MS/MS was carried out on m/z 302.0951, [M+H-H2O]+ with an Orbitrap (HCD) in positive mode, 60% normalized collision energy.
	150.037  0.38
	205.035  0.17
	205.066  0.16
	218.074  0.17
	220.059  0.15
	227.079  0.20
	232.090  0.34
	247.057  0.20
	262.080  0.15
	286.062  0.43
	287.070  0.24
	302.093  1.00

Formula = C15H17N3O3S
Fragments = 287.070 C14H13N3O2S+, 286.062 C14H12N3O2S+, 232.090 C12H14N3S+, 218.074 C11H12N3S+
